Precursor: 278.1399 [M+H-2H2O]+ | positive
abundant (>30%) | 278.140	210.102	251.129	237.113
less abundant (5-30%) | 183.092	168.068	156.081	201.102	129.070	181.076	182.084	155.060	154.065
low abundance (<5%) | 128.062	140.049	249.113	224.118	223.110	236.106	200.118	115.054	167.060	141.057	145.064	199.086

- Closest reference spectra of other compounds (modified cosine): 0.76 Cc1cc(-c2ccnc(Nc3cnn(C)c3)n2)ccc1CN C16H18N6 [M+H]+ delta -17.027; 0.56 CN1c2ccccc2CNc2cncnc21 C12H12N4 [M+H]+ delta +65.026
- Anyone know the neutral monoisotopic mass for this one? 313.1539
- Which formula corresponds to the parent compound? C16H19N5O2
- Translate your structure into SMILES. o1ccc(-c2cnn(CCNC(=O)c3c(C)nn(C)c3C)c2)c1
- Instrument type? Orbitrap ID-X, MSn scans merged into one pseudo-MS2
- Energy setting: stepped or merged NCE 20/30/40/60
